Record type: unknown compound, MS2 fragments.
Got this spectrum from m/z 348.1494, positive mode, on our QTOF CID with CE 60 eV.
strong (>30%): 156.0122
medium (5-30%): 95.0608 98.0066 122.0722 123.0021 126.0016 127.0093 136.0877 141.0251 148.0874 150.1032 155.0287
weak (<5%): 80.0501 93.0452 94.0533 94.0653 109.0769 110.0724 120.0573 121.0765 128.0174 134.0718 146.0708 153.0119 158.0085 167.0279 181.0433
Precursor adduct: [M+H]+
Formula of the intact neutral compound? C16H21N5O2S
What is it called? 1-[2-(methoxymethyl)-1,3-thiazole-4-carbonyl]-4-(6-methylpyridazin-3-yl)-1,4-diazepane
Elucidated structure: COCc1nc(C(=O)N2CCCN(c3ccc(C)nn3)CC2)cs1
